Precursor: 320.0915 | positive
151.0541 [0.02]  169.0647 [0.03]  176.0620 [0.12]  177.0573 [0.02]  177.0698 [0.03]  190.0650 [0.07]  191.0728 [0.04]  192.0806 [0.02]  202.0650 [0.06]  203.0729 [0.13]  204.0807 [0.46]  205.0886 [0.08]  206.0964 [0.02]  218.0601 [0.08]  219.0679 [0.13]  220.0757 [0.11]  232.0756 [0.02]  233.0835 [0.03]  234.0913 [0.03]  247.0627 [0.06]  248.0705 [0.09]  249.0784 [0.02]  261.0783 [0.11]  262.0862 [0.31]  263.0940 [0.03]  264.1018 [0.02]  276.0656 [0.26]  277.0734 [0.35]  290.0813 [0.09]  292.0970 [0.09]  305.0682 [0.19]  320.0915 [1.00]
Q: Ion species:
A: [M]+
Q: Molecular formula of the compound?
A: C19H14NO4+
Q: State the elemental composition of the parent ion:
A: C19H14NO4+
Q: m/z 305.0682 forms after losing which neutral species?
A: CH3
Q: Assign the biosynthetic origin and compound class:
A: Alkaloids / Tyrosine alkaloids
Q: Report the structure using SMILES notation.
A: c1c2c(cc3c1OCO3)-c1cc3cc4c(cc3c[n+]1CC2)OCO4
Q: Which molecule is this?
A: Pseudocoptisine
Q: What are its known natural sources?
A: Thalictrum przewalskii
Q: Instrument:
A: Orbitrap ID-X, MSn scans merged into one pseudo-MS2
Q: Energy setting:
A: stepped or merged NCE 20/40/60/75
